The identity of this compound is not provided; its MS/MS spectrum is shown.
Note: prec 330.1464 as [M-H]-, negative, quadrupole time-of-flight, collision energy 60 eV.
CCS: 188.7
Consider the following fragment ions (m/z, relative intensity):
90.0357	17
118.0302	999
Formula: C17H21N3O4
Smiles: Oc1cccc(-c2nnc(CNC3CCOC34CCOCC4)o2)c1
